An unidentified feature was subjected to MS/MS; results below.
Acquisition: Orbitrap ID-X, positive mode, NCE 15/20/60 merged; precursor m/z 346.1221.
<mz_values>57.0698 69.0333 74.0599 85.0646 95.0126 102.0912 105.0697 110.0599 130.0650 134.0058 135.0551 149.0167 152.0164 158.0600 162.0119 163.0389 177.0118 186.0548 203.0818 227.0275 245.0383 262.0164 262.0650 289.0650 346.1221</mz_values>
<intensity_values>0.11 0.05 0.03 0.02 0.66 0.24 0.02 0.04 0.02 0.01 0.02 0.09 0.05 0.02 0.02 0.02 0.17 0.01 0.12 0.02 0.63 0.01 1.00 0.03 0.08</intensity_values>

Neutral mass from [M+H]+: 346.1221 - 1.0073 = 345.1148 Da.
At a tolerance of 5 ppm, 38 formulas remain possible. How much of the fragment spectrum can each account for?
C17H19N3O3S +0.3 ppm, 100%
C14H20FN3O4S -3.0 ppm, 80%
C11H20N7O2PS +3.3 ppm, 98%
C10H16FN9O2S +4.8 ppm, 98%
Chosen: C17H19N3O3S. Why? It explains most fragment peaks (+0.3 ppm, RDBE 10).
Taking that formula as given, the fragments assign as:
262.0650 C12H12N3O2S+, loss of C5H8O
245.0383 C12H9N2O2S+, loss of C5H11NO
203.0818 C11H11N2O2+, loss of C6H9NOS
177.0118 C8H5N2OS+, loss of C9H15NO2
102.0912 C5H12NO+, loss of C12H8N2O2S
95.0126 C5H3O2+, loss of C12H17N3OS
57.0698 C4H9+, loss of C13H11N3O3S; butyl cation
Observed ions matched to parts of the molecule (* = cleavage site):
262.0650 *NC(=S)Nc1cccc(NC(=O)c2ccco2)c1
245.0383 *C(=S)Nc1cccc(NC(=O)c2ccco2)c1
203.0818 *Nc1cccc(NC(=O)c2ccco2)c1
102.0912 *NC(=O)CCCC
ID: CCCCC(=O)NC(=S)Nc1cccc(NC(=O)c2ccco2)c1  FORMULA: C17H19N3O3S
